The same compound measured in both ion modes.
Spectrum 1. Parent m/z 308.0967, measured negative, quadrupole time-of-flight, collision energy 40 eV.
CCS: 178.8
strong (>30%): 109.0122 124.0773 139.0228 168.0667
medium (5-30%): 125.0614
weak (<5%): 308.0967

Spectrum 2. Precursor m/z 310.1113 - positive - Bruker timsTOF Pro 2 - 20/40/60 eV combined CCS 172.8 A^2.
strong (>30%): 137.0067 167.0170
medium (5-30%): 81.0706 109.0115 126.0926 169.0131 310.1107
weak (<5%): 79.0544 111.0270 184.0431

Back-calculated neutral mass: 309.1040 from 308.0967 as [M-H]-; 309.1040 from 310.1113 as [M+H]+.
Formula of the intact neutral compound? C15H19NO4S
For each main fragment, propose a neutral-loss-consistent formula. from the [M+H]+ precursor, 167.0170 C8H7O2S+, 137.0067 C7H5OS+, 126.0926 C7H12NO+, 109.0115 C6H5S+, 81.0706 C6H9+
Structural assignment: C1CC(NC(=O)c2cc3c(s2)CCOC3)CCC1C(=O)O
